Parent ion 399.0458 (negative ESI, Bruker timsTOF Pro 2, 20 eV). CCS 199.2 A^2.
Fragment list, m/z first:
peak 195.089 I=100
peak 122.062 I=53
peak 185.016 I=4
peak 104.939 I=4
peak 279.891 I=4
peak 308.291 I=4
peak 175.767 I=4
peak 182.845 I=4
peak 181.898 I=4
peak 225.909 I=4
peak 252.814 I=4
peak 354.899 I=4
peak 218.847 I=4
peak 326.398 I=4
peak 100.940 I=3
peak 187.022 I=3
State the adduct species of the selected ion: [M-H]-
MS2 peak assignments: 122.062 C7H8NO-
Give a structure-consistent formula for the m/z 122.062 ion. C7H8NO-
Interpret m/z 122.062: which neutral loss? C11H8BrN3O
Candidate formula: C18H17BrN4O2
How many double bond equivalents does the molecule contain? 12
Identify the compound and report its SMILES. n1(-c2ccc(Br)cc2)cc(CNC(=O)c2onc3c2CCCC3)cn1
Identity: N-{[1-(4-bromophenyl)-1H-pyrazol-4-yl]methyl}-4,5,6,7-tetrahydro-2,1-benzoxazole-3-carboxamide
